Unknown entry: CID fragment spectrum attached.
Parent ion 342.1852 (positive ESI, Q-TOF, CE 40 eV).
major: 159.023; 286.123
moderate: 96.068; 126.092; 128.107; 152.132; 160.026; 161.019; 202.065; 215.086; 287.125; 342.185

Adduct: [M+H]+
Formula: C16H27N3O3S
Smiles: Cc1nn(CC(C)C)c(C)c1S(=O)(=O)N1CCOCC12CCC2
